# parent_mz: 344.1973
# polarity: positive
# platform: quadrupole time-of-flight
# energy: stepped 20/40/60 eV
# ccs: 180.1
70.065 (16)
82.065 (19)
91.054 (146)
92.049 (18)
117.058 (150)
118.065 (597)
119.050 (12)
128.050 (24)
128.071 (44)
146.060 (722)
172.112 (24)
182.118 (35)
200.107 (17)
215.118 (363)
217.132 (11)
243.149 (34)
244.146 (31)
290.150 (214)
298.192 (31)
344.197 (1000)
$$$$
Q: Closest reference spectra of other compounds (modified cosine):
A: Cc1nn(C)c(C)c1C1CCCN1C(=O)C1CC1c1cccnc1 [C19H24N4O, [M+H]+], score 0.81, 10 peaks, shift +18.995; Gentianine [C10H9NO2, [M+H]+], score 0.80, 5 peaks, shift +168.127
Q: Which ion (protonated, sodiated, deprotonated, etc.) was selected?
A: [M+H]+
Q: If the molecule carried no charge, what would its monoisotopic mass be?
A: 343.1896
Q: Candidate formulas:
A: C12H25N9OS (-0.7 ppm), C10H27FN7O3P (+0.9 ppm), C19H25N3O3 (+1.3 ppm), C17H22FN7 (-6.0 ppm); 38 CHNOPSFCl formulas within 10 ppm
Q: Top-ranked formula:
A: C19H25N3O3
Q: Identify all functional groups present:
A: carboxylic acid; amide; tertiary amine; pyridine
Q: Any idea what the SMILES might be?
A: O=C(O)CN(CC1CC1)C1CC(NC(=O)C2CC2c2cccnc2)C1
Q: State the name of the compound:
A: 2-[(cyclopropylmethyl)({3-[2-(pyridin-3-yl)cyclopropaneamido]cyclobutyl})amino]acetic acid
